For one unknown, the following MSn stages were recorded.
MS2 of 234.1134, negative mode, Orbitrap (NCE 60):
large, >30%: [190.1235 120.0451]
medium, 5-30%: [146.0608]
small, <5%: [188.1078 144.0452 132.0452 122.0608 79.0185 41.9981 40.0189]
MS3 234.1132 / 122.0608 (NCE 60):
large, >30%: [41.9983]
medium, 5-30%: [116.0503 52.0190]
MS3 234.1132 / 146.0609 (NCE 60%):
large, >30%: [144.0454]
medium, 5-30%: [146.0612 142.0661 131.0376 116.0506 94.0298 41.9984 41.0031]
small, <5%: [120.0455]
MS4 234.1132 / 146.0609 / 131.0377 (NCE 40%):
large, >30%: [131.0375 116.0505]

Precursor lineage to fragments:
C13H16NO3-, minus C6H8O2 gives C7H8NO-
C13H16NO3-, minus C4H8O2 gives C9H8NO-, minus CH3 gives C8H5NO-
Which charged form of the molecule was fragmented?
[M-H]-
Which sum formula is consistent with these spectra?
C13H17NO3
Best-matching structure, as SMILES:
CC(C)C1CCc2[nH]c(=O)c(C(=O)O)cc2C1
